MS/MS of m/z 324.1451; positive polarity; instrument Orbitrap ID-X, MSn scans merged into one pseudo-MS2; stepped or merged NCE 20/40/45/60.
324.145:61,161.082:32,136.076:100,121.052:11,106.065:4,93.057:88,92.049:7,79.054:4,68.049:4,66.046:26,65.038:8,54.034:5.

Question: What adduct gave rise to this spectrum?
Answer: [M+H]+
Question: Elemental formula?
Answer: C17H17N5O2
Question: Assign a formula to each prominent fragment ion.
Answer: 161.082 C8H9N4+, 136.076 C8H10NO+, 93.057 C6H7N+
Question: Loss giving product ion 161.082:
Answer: C9H9NO2
Question: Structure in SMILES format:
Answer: COc1ccc(NC(=O)c2ccc3nnc(C4CC4)n3n2)c(C)c1
